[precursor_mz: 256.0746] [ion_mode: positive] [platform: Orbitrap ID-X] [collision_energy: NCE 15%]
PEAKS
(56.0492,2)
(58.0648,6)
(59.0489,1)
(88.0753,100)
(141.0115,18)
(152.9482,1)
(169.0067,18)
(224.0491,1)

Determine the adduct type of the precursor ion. [M+H]+. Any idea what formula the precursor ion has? C10H14N3O3S+. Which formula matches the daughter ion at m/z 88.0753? C4H10NO+. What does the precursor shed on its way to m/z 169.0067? C4H9NO. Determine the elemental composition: C10H13N3O3S. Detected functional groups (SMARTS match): amide, lactam, methoxy, thiazole. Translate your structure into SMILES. COCCN1CN(C(=O)c2cscn2)CC1=O.
